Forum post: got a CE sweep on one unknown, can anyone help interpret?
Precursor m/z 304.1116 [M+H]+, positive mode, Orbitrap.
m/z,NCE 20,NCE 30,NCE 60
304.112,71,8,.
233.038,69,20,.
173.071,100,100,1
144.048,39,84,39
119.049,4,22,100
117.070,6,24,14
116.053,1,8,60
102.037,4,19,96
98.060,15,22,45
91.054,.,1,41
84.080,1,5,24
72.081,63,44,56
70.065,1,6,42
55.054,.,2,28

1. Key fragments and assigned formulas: 233.038 C11H9N2O2S+; 144.048 C6H10NOS+; 116.053 C5H10NS+; 102.037 C4H8NS+; 98.060 C5H8NO+; 91.054 C7H7+; 84.080 C5H10N+; 72.081 C4H10N+
2. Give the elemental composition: C15H17N3O2S
3. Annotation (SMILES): Cc1cccc(-c2nnc(SCC(=O)N3CCCC3)o2)c1
